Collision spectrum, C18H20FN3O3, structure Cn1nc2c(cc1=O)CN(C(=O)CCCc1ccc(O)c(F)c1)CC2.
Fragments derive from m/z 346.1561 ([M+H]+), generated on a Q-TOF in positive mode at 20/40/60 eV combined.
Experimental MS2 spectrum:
346.1566 / 999 <C18H21FN3O3+>;
125.0402 / 386 <C7H6FO+>;
166.0979 / 297 <C8H12N3O+>;
164.0824 / 118 <C8H10N3O+>;
234.1238 / 67 <C12H16N3O2+>;
121.0761 / 66 <C7H9N2+>;
181.0667 / 64 <C10H10FO2+>;
135.0571 / 56;
137.0714 / 52 <C7H9N2O+>;
163.0563 / 47 <C10H8FO+>;
149.0700 / 45 <C8H9N2O+>;
150.0674 / 44;
107.0605 / 38 <C6H7N2+>;
115.0545 / 38 <C9H7+>;
109.0763 / 36 <C6H9N2+>;
139.0559 / 36 <C8H8FO+>
